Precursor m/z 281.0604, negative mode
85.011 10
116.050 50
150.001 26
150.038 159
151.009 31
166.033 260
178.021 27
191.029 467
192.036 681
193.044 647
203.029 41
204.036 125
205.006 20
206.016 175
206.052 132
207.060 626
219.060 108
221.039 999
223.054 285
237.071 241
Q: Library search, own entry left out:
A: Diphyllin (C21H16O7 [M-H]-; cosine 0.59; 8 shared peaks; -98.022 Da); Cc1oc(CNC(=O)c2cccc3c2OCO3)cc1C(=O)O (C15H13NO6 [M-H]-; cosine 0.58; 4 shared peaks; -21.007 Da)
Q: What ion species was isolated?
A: [M-H]-
Q: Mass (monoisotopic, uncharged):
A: 282.0674
Q: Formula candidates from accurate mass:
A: C12H14N2O4S (+0.9 ppm), C8H13F2N4O3P (-5.9 ppm), C8H14N2O9 (-8.0 ppm); 45 CHNOPSFCl formulas within 10 ppm
Q: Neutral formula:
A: C12H14N2O4S
Q: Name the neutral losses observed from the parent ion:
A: C2H4O2 (acetic acid) to 221.039
Q: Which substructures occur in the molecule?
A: carboxylic acid, thiophene, pyrimidine
Q: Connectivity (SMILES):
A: CCc1c(C)sc2[nH]c(COCC(=O)O)nc(=O)c12
Q: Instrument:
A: Bruker timsTOF Pro 2
Q: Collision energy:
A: 40 eV
Q: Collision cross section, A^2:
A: 164.3
